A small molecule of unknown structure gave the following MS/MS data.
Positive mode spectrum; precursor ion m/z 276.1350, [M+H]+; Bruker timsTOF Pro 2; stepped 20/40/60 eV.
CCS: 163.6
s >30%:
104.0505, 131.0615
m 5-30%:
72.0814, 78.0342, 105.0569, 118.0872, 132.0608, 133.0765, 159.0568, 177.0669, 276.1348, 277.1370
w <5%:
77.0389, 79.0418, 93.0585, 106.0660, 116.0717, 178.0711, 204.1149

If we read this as [M+H]+, the neutral should be 276.1350 - 1.0073 = 275.1277 Da.
We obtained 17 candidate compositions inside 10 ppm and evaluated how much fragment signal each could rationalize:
C14H17N3O3 +2.7 ppm, 87%
C12H19F2N3S +3.4 ppm, 35%
C12H14FN7 -6.4 ppm, 71%
C8H18N7O2P +6.4 ppm, 44%
C14H17F4N -7.2 ppm, 25%
m/z 118.0872 unexplained by C12H14FN7; explained by C14H17N3O3 as C5H12NO2+.
C14H17N3O3 explains the most fragment signal, so it is taken as the formula (+2.7 ppm, 8 rings plus double bonds).
Here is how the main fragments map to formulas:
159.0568 C9H7N2O+, loss of C5H11NO2
133.0765 C8H9N2+, loss of C6H9NO3
131.0615 C8H7N2+, loss of C6H11NO3
118.0872 C5H12NO2+, loss of C9H6N2O
78.0342 C5H4N+, loss of C9H14N2O3
72.0814 C4H10N+, loss of C10H8N2O3
Substructures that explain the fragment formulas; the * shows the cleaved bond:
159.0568 *C(=O)Cc1cnn2ccccc12
133.0765 *Cc1cnn2ccccc12
131.0615 *Cc1cnn2ccccc12
118.0872 *N(CC)C(C)C(=O)O
The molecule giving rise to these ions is CCN(C(=O)Cc1cnn2ccccc12)C(C)C(=O)O (C14H17N3O3).
